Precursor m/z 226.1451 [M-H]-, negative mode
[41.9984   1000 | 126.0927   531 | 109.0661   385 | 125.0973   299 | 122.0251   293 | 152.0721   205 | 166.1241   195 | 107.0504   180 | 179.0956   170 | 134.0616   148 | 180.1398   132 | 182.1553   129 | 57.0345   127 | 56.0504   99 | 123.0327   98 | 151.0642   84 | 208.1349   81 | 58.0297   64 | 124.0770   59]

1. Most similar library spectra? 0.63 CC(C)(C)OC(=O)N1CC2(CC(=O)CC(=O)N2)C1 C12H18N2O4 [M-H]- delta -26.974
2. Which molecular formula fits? C12H21NO3
3. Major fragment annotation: 126.0927 C7H12NO-; 109.0661 C7H9O-; 41.9984 CNO-
4. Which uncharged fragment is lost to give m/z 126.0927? C5H8O2
5. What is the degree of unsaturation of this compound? 3
6. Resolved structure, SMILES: CC(C)(C)NC(=O)CC1(C(=O)O)CCCC1
7. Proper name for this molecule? 1-[(tert-butylcarbamoyl)methyl]cyclopentane-1-carboxylic acid
8. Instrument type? Orbitrap ID-X
9. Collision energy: NCE 60%
